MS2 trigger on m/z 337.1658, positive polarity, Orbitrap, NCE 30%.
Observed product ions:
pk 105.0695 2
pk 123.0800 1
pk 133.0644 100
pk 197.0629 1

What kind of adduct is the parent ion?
[M+H]+
Candidate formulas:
C11H21F5N4O2 (+0.2 ppm), C19H20N4O2 (-0.3 ppm), C13H26Cl2N6 (-3.2 ppm), C16H21FN4O3 (-3.7 ppm); 22 CHNOPSFCl formulas within 5 ppm
Identify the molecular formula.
C19H20N4O2
Exam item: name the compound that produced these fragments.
1-(2,5-DIMETHYLBENZOYL)-4-{[1,3]OXAZOLO[5,4-B]PYRIDIN-2-YL}PIPERAZINE
Write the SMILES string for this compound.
Cc1ccc(C)c(C(=O)N2CCN(c3nc4cccnc4o3)CC2)c1
